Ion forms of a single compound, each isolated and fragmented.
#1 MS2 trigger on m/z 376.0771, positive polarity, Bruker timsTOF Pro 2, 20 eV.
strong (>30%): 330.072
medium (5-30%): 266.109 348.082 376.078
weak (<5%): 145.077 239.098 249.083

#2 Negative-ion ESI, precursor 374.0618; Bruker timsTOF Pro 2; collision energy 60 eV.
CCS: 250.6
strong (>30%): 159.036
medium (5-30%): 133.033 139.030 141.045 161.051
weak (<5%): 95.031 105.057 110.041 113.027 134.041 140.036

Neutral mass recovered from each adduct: 375.0698 from 376.0771 as [M+H]+; 375.0691 from 374.0618 as [M-H]-.
1. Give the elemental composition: C17H14FN3O4S
2. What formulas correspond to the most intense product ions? from the [M-H]- precursor, 161.051 C9H6FN2-; 159.036 C9H4FN2-; 141.045 C9H5N2-; 139.030 C9H3N2-
3. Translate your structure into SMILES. O=C(O)Cc1cccc(NS(=O)(=O)c2cnn(-c3ccccc3F)c2)c1
